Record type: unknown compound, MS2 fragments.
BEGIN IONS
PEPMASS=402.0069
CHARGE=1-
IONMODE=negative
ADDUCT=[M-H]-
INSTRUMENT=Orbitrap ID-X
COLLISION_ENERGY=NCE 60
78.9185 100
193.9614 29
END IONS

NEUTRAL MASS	403.0143
PRECURSOR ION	C15H12BrF3N3O2-
FRAGMENTS	193.9614 C8H5BrN-; 78.9185 Br-
FORMULA	C15H13BrF3N3O2
RDBE	9
SMILES	O=C(NC1CCN(CC(F)(F)F)C1=O)c1[nH]c2ccccc2c1Br
